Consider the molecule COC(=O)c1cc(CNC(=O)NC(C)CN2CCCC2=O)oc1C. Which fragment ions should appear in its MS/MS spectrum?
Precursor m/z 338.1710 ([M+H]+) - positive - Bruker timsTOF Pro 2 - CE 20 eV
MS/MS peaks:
Ion m/z	I(rel) [%]	assignment
121.0290	4	C7H5O2+
126.0921	16	C7H12NO+
143.1184	13	C7H15N2O+
153.0552	76	C8H9O3+
169.0978	100	C8H13N2O2+
186.1241	4	C8H16N3O2+
Ion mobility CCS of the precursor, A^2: 252.5
